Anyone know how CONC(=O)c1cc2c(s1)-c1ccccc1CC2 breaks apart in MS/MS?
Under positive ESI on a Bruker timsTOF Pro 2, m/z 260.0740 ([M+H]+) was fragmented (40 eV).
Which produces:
129.070 11
141.070 30
152.063 24
166.065 15
167.073 17
173.042 14 C11H9S+
184.035 91 C12H8S+
185.042 100 C12H9S+
200.054 12 C12H10NS+
213.038 83 C13H9OS+
228.047 14 C13H10NOS+
229.056 9 C13H11NOS+
CCS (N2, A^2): 156.4
